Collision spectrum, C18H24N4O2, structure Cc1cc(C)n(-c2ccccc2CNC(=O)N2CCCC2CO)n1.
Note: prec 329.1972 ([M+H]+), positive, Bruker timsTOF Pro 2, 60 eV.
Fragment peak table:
Ion m/z | Height
:-: | :-:
102.0917 | 158
115.0548 | 255
117.0648 | 378
127.0549 | 163
128.0556 | 146
129.0591 | 238
130.0652 | 171
141.0705 | 190
143.0736 | 582
144.0810 | 531
158.0970 | 134
167.0734 | 388
168.0803 | 283
169.0777 | 444
170.0845 | 597
185.1082 | 999
CCS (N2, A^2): 178.2
